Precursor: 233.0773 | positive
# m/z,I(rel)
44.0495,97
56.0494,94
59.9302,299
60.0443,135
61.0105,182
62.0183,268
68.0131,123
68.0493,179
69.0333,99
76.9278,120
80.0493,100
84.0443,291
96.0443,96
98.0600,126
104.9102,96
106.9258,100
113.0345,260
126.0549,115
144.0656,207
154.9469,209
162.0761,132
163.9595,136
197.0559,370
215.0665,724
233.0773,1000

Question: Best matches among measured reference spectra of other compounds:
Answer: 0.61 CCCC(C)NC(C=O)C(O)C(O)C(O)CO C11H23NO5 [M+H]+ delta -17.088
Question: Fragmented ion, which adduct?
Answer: [M+H]+
Question: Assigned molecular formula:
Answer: C8H12N2O6
Question: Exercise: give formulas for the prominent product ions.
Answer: 215.0665 C8H11N2O5+; 197.0559 C8H9N2O4+; 144.0656 C6H10NO3+; 113.0345 C4H5N2O2+; 84.0443 C4H6NO+
Question: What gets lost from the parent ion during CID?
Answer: H2O (water) to 215.0665, H4O2 (two waters) to 197.0559
Question: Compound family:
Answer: Amino acids, peptides, and analogues
Question: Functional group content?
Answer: lactam; alcohol; piperidine
Question: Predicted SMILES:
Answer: O=C1NC2C(O)C(O)C(O)C(CO)N2C1=O
Question: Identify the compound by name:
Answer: kifunensine
Question: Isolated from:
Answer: Kitasatospora kifunensis
Question: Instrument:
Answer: Orbitrap ID-X, MSn scans merged into one pseudo-MS2
Question: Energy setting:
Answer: NCE 20/30/40/60 merged
